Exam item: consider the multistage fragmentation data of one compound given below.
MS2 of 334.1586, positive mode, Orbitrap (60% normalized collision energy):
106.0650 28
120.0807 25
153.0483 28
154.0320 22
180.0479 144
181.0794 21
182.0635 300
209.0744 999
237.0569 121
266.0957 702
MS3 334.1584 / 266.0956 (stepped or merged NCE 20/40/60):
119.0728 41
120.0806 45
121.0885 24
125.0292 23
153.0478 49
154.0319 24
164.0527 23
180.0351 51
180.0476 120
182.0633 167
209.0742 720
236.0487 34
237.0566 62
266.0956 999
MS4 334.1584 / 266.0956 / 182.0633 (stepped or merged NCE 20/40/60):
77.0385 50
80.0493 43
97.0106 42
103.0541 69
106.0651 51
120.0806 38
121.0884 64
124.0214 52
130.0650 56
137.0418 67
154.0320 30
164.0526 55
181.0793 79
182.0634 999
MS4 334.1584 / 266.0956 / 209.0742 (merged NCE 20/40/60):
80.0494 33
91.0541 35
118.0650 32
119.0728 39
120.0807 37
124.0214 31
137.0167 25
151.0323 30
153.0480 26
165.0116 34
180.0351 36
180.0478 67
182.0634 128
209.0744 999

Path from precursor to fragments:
C17H24N3O2S+, minus C5H8 gives C12H16N3O2S+, minus C2H3NO gives C10H13N2OS+
1. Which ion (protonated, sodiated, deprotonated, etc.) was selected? [M+H]+
2. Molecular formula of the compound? C17H23N3O2S
3. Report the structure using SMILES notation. CCCc1cnc2c(c1SC1CCCC1)c(=O)n(C)c(=O)n2C
